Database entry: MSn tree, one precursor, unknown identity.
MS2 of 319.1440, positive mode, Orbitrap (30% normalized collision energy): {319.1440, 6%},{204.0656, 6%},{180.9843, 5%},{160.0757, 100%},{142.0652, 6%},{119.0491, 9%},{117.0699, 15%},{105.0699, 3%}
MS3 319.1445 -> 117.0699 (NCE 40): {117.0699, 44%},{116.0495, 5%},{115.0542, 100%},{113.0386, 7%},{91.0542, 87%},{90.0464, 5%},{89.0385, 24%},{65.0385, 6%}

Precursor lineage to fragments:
C20H19N2O2+ -(C11H10N2O2)-> C9H9+
ADDUCT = [M+H]+
FORMULA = C20H18N2O2
SMILES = Cc1ccc(-c2cc(C(=O)N3CCc4ccccc4C3)no2)cc1
